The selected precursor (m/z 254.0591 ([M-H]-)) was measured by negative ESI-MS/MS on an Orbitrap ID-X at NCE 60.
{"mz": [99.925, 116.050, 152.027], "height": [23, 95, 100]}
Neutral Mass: 255.0662
Formula: C12H14ClNO3
Smiles: O=C(O)C(c1ccc(Cl)cc1)N1CCOCC1
